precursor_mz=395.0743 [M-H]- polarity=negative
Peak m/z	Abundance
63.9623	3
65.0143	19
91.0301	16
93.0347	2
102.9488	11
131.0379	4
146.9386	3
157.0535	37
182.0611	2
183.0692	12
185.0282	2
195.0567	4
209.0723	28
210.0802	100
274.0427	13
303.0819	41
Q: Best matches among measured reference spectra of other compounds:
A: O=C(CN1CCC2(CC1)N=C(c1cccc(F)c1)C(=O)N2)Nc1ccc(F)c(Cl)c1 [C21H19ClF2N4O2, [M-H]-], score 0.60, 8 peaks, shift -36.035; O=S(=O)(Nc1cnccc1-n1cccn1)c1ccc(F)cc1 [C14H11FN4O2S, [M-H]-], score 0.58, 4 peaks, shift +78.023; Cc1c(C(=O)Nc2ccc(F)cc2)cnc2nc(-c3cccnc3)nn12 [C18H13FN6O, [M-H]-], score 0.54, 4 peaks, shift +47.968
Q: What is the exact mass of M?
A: 396.0814
Q: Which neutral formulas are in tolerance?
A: C17H20N2O5S2 (+0.5 ppm), C16H18FN4O3PS (-1.4 ppm), C10H15ClF2N10OS (+2.1 ppm), C11H17ClN6O8 (+4.9 ppm); 110 CHNOPSFCl formulas within 5 ppm
Q: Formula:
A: C17H20N2O5S2
Q: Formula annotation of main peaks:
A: 303.0819 C15H15N2O3S-; 274.0427 C13H10N2O3S-
Q: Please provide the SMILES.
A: CCOc1ccc(S(=O)(=O)Nc2cccc(N3CCCS3(=O)=O)c2)cc1
Q: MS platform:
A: Orbitrap ID-X
Q: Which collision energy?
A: 60% (normalized)
